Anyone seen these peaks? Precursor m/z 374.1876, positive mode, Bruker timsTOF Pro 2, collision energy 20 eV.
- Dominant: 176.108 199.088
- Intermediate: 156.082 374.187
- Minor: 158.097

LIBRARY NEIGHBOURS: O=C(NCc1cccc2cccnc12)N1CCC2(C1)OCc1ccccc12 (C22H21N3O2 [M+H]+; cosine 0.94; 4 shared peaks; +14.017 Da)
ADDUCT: [M+H]+
NEUTRAL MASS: 373.1790
CANDIDATE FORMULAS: C23H23N3O2 (+3.5 ppm), C17H31ClF3NS (-3.9 ppm), C20H27N3O2S (-5.6 ppm); 69 CHNOPSFCl formulas within 10 ppm
FORMULA: C23H23N3O2
PRECURSOR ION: C23H24N3O2+
SMILES: O=C(NCCc1ccc2ccccc2n1)N1CCC2(C1)OCc1ccccc12
NAME: N-[2-(quinolin-2-yl)ethyl]-3H-spiro[2-benzofuran-1,3'-pyrrolidine]-1'-carboxamide
